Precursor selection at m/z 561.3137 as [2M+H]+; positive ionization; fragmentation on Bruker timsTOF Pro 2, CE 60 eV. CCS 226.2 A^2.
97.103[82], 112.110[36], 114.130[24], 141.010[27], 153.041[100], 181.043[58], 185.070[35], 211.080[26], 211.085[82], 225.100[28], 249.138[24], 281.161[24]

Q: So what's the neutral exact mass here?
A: 280.1535
Q: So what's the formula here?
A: C13H20N4O3
Q: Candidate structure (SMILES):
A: COC(=O)c1cn(CC(=O)N2C(C)CCCC2C)nn1
